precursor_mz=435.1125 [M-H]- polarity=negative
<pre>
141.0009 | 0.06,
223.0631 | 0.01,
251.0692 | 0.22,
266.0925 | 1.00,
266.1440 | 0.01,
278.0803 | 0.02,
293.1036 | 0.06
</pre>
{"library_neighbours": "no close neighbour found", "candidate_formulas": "C22H20N4O4S (-1.7 ppm), C15H22F6N4S2 (+1.8 ppm), C12H24ClF3N8S2 (-1.9 ppm), C17H15F3N8O3 (-4.9 ppm); 137 CHNOPSFCl formulas within 5 ppm", "formula": "C22H20N4O4S", "fragments": "293.1036 C16H13N4O2-; 266.0925 C15H12N3O2-; 141.0009 C6H5O2S-", "groups": "methoxy; sulfonamide; benzene ring; pyrazole; pyrimidine", "smiles": "c1c(-c2ccc(OC)cc2)[nH]n2c(=O)c3c(nc12)CCN(S(=O)(=O)c1ccccc1)C3", "instrument": "Orbitrap ID-X", "collision_energy": "45% (normalized)"}
